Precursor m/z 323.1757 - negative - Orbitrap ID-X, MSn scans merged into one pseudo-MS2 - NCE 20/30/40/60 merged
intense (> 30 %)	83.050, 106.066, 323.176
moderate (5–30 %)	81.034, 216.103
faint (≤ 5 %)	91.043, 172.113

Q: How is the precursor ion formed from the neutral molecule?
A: [M-H]-
Q: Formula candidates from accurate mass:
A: C15H25ClN6 (+0.2 ppm), C13H21FN8O (+2.3 ppm), C20H24N2O2 (-2.5 ppm); 13 CHNOPSFCl formulas within 5 ppm
Q: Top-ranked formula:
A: C20H24N2O2
Q: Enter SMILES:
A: Cc1cccc(NC(=O)CCCCC(=O)Nc2cccc(C)c2)c1
